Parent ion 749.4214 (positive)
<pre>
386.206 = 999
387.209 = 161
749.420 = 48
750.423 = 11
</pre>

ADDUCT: [2M+Na]+
FORMULA: C19H29N3O4
FRAGMENTS: 386.206 C19H29N3NaO4+
INSTRUMENT: Bruker timsTOF Pro 2
COLLISION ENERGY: 20 eV
CCS: 284.5
